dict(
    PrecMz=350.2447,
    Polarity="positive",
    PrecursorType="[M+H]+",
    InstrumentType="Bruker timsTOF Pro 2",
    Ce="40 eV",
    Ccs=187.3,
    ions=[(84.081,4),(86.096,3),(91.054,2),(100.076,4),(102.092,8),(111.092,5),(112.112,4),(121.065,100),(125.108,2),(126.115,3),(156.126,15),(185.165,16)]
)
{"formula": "C19H31N3O3", "smiles": "CCC1CN(CC(=O)NCc2ccc(OC)cc2)CCN1CC(C)O"}
